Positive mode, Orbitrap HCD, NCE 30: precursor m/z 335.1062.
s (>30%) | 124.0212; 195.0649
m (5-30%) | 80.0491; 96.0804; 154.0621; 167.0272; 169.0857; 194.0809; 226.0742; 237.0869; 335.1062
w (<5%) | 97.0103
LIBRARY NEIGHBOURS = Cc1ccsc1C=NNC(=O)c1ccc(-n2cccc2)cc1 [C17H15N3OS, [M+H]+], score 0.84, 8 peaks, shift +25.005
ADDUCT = [M+H]+
FORMULA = C16H18N2O4S
FRAGMENTS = 195.0649 C10H11O4+; 167.0272 C7H7N2OS+; 124.0212 C6H6NS+
NAME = 3,4,5-trimethoxy-N'-[(2-methyl-3-thienyl)methylene]benzohydrazide
SMILES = N(N=Cc1ccsc1C)C(=O)c1cc(OC)c(OC)c(OC)c1
